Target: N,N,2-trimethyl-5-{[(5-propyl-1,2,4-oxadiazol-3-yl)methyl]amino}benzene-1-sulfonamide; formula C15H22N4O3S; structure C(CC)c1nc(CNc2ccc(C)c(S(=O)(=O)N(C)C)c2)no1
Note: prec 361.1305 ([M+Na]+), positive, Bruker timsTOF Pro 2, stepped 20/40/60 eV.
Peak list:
strong (>30%): 249.067 [C10H14N2NaO2S+] 268.106 361.130 [C15H22N4NaO3S+] 253.118
medium (5-30%): 227.085 [C10H15N2O2S+] 135.053 [C5H8N2NaO+]
weak (<5%): 251.064 91.054 [C7H7+]
Collision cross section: 183.7
